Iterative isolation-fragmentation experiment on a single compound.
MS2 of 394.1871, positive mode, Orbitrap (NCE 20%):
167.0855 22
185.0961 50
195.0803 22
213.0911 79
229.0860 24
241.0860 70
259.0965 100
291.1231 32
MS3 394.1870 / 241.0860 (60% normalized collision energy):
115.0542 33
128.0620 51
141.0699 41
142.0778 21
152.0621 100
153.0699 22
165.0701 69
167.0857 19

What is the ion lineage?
C20H28NO7+, minus C5H15NO4 gives C15H13O3+
How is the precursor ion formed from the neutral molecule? [M+NH4]+
What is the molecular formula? C20H24O7
Which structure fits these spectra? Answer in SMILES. C=C(C)C(=O)OC1C(C=O)=CCCC(CO)=CC2OC(=O)C(=C)C2C1OC
